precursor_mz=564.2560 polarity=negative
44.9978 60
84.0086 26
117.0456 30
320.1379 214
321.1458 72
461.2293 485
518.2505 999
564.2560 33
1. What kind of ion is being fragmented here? [M+HCOO]-
2. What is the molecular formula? C27H33N7O4
3. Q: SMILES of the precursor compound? CNC(=O)Nc1ccc(-c2nc(N3CC4CCC(C3)O4)c3cnn(C4CCC5(CC4)OCCO5)c3n2)cc1
4. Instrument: Orbitrap ID-X, MSn scans merged into one pseudo-MS2
5. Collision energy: NCE 15/20/40/60 merged
